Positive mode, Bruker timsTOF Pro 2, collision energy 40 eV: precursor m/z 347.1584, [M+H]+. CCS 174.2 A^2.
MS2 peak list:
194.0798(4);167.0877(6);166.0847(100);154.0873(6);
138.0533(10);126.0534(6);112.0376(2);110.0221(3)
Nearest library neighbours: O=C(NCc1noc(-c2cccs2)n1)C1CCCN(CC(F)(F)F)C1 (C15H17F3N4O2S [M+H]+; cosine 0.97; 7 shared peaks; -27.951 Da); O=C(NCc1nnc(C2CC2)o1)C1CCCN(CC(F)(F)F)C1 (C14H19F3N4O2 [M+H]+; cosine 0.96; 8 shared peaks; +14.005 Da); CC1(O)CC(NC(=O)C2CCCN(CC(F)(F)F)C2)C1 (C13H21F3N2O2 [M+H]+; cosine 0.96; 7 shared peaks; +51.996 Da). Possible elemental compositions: C16H21F3N2O3 (+2.0 ppm), C10H22F3N6O2P (+5.0 ppm), C11H24F2N4O4S (+7.2 ppm); 67 CHNOPSFCl formulas within 10 ppm. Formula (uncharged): C16H21F3N2O3. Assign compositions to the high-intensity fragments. 194.0798 C8H11F3NO+, 166.0847 C7H11F3N+, 138.0533 C5H7F3N+, 126.0534 C4H7F3N+. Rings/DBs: 6. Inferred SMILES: O=C(C1CCCN(CC(F)(F)F)C1)N1CCOC(c2ccco2)C1. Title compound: 2-(furan-2-yl)-4-[1-(2,2,2-trifluoroethyl)piperidine-3-carbonyl]morpholine.
